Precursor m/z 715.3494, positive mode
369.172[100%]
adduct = [2M+Na]+
formula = C18H23FN4O2
instrument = Bruker timsTOF Pro 2
collision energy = 40 eV
ccs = 255.2
